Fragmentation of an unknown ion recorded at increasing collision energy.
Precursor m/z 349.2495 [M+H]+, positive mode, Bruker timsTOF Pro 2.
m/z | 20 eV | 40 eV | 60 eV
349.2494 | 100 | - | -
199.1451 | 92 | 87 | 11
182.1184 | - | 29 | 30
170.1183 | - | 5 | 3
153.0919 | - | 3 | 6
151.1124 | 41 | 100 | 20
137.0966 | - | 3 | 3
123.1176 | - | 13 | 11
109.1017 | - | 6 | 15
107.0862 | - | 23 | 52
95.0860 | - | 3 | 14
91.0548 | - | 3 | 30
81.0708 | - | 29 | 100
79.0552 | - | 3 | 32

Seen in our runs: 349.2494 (C20H33N2O3+) tops the low-energy scan, 81.0708 (C6H9+) tops the high-energy scan.
{"fragments": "199.1451 C10H19N2O2+; 182.1184 C10H16NO2+; 151.1124 C10H15O+; 123.1176 C9H15+; 109.1017 C8H13+; 107.0862 C8H11+; 95.0860 C7H11+; 91.0548 C7H7+", "formula": "C20H32N2O3", "smiles": "C(N)(=O)C1CCOC1C1CCN(C(=O)C=C2CCC(C)(C)CC2)CC1"}
